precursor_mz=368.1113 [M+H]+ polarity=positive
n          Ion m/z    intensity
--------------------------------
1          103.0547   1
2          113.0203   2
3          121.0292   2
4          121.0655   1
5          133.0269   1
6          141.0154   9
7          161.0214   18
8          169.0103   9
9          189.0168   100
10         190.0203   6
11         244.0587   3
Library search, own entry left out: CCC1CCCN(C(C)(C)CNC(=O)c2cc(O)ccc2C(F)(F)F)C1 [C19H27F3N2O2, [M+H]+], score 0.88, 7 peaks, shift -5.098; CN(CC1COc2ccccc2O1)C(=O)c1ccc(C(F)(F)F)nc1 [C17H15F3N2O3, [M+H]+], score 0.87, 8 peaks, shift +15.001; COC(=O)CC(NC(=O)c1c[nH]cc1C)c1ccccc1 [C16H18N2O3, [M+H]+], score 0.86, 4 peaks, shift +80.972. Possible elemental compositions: C18H16F3NO4 (+2.4 ppm), C12H15FN9O2P (-8.2 ppm), C9H24ClFN5O3PS (+8.2 ppm); 112 CHNOPSFCl formulas within 10 ppm. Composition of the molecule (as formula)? C18H16F3NO4. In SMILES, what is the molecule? CN(CC1COc2ccccc2O1)C(=O)c1cc(O)ccc1C(F)(F)F. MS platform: Bruker timsTOF Pro 2. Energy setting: 40 eV. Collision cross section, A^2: 179.3.
